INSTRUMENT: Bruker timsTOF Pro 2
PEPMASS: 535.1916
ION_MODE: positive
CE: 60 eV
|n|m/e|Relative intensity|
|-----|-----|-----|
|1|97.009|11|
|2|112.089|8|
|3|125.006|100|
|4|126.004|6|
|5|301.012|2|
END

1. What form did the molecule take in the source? [2M+H]+
2. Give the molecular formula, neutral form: C13H17NO3S
3. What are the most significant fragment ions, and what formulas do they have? 125.006 C6H5OS+, 97.009 C5H5S+
4. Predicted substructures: carboxylic acid, amide, thiophene
5. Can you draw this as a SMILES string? Cc1cscc1C(=O)N(CC(C)C(=O)O)C1CC1
